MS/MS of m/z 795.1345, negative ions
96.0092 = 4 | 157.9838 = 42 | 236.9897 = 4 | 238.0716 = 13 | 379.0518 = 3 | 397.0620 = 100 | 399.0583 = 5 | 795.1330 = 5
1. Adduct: [2M-H]-
2. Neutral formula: C17H19ClN2O5S
3. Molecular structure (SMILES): O=C(CC1Sc2ccc(Cl)cc2NC1=O)NCC1(C(=O)O)CCOCC1
4. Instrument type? Bruker timsTOF Pro 2
5. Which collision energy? 20/40/60 eV combined
6. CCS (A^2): 255.8
